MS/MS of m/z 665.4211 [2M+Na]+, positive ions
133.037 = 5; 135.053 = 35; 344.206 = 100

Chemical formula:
C16H27N5O2
Assign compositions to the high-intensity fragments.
344.206 C16H27N5NaO2+
Identify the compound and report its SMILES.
NCCn1cc(C(=O)N2CCC(OCC3CCCC3)CC2)nn1
Instrument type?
Bruker timsTOF Pro 2
CE:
60 eV
Collision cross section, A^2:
286.9
